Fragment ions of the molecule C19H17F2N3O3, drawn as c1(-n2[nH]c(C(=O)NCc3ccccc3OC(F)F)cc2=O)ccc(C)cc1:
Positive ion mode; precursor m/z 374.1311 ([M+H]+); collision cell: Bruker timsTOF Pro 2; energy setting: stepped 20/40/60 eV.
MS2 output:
>30%: [201.0663 [C11H9N2O2+],109.0451 [C7H6F+],157.0463 [C8H7F2O+]]
5-30%: [374.1316 [C19H18F2N3O3+],337.0987 [C19H14FN2O3+],91.0547 [C7H7+],83.0296,146.0605,334.1191 [C19H16N3O3+]]
<5%: [307.1083 [C18H15N2O3+],107.0495 [C7H7O+],79.0547 [C6H7+],77.0391 [C6H5+],130.0655,134.0605 [C8H8NO+],118.0654 [C8H8N+]]
Collision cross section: 190.6
